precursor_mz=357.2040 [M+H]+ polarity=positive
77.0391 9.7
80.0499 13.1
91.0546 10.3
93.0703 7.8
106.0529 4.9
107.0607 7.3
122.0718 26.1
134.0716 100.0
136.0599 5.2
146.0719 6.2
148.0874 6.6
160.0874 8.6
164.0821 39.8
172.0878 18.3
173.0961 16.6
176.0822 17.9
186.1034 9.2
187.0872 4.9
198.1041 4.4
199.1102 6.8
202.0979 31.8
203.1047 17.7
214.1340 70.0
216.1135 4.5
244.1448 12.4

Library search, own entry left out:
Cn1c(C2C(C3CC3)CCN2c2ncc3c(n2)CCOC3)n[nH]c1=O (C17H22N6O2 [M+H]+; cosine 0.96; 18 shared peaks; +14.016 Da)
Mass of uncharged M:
356.1961
Which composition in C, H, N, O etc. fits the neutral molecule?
C18H24N6O2
Predicted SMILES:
CCn1c(C2C(C3CC3)CCN2c2ncc3c(n2)CCOC3)n[nH]c1=O
Which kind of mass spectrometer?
Bruker timsTOF Pro 2
Collision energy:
60 eV
CCS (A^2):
186.5
